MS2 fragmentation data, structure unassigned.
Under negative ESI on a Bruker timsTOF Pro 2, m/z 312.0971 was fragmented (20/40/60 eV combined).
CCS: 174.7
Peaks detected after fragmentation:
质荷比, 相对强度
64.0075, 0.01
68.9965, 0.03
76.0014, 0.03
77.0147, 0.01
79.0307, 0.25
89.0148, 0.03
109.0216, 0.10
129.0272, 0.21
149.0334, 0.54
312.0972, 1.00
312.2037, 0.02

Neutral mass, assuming [M-H]-: 312.0971 + 1.0073 = 313.1044 Da.
Neutral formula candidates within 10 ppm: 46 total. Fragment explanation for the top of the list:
C15H18F2NO2P +0.2 ppm, 100%
C7H14F3N9S -0.4 ppm, 100%
C14H14F3N3O2 +1.8 ppm, 100%
C12H19F3NO3P -3.5 ppm, 100%
C7H11F4N9O +6.7 ppm, 100%
C14H14F3N3O2 and C7H14F3N9S explain the fragments about equally well. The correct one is C14H14F3N3O2 (+1.8 ppm, RDBE 8).
Taking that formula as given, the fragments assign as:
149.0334 C5H4F3N2-, loss of C9H9NO2
129.0272 C5H3F2N2-, loss of C9H10FNO2
79.0307 C4H3N2-, loss of C10H10F3NO2
Fragment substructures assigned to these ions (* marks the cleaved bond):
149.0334 *c1[nH]nc(C(F)(F)F)c1C
79.0307 *c1n[nH]c(*)c1C
Spectrum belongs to N-{[4-(hydroxymethyl)phenyl]methyl}-4-methyl-3-(trifluoromethyl)-1H-pyrazole-5-carboxamide (C14H14F3N3O2); structure given as Cc1c(C(F)(F)F)n[nH]c1C(=O)NCc1ccc(CO)cc1.
